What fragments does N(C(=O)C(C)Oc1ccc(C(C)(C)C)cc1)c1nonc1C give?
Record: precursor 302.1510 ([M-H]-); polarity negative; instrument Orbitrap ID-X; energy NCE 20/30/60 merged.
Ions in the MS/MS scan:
{41.998, 0.28} <CNO->
{67.030, 0.04} <C3H3N2->
{95.024, 0.03}
{99.020, 0.02}
{111.019, 1.00} <C4H3N2O2->
{133.065, 0.10} <C9H9O->
{149.096, 0.72} <C10H13O->
{245.128, 0.04}
{261.123, 0.07}
{302.150, 0.22} <C16H20N3O3->
